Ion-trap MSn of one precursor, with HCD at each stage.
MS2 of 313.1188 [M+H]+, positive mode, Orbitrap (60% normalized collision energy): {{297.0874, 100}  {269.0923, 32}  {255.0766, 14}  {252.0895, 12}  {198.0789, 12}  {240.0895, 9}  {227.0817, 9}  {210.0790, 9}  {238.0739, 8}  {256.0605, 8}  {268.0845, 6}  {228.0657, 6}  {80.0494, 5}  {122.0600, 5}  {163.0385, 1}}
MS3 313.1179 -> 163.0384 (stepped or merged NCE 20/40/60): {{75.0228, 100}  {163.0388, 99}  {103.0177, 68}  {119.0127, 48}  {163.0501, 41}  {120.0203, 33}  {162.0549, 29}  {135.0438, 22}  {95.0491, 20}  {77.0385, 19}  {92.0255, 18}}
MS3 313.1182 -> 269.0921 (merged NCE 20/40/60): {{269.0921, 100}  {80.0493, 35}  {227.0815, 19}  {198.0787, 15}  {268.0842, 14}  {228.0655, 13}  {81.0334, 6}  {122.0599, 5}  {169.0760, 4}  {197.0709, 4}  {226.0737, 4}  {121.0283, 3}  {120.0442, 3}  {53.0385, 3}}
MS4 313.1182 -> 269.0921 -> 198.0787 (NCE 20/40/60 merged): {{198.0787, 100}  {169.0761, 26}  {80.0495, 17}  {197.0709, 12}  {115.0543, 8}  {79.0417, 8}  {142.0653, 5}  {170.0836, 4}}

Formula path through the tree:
C17H17N2O4+ -(C2H4O)-> C15H13N2O3+
Formula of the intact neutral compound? C17H16N2O4
Best-matching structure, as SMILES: COc1ccc(-c2nc3ccc(NC(C)=O)cc3o2)cc1OC
